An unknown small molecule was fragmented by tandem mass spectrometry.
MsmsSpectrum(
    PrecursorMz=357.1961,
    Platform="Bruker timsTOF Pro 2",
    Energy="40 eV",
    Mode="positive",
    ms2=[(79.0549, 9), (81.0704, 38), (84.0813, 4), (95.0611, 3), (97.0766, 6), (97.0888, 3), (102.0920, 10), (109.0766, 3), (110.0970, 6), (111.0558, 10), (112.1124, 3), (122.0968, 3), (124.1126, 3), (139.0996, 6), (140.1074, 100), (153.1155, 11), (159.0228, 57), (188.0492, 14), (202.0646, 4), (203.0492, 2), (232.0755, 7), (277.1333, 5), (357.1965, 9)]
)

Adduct [M+H]+ -> M = 357.1961 - 1.0073 = 356.1888 Da
A 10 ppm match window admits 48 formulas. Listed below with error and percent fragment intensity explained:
C14H22F2N8O +1.0 ppm, 94%
C16H28N4O3S +1.7 ppm, 97%
C14H30FN2O5P +3.3 ppm, 74%
C10H29N8O2PS +4.6 ppm, 97%
C17H29N2O4P +6.5 ppm, 71%
Coverage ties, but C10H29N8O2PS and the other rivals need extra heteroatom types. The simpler C16H28N4O3S is right (+1.7 ppm; RDBE 5).
Annotated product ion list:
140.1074 C8H14NO+, loss of C8H15N3O2S
110.0970 C7H12N+, loss of C9H17N3O3S
102.0920 C5H12NO+, loss of C11H17N3O2S
81.0704 C6H9+, loss of C10H20N4O3S
79.0549 C6H7+, loss of C10H22N4O3S
Candidate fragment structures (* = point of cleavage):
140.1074 *C1COC2(CCCC2)CN1*
102.0920 *OCC(*)CN(C)C
81.0704 *CC1(*)CCCC1
79.0549 *CC1(*)CCCC1
Output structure Cc1cnn(C)c1S(=O)(=O)N1CC2(CCCC2)OCC1CN(C)C, formula C16H28N4O3S.
Isomeric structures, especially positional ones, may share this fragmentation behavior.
